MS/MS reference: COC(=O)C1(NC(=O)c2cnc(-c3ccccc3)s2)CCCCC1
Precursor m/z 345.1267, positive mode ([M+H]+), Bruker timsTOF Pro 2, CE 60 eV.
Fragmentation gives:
# Intense [above 30% of base peak]
162.0376 160.0219
# Moderate [5-30%]
164.0351 133.0109 121.0107 116.0498 104.0495 81.0695
# Faint [below 5%]
242.1008 214.0687 188.0170 91.0544 79.0539 77.0384
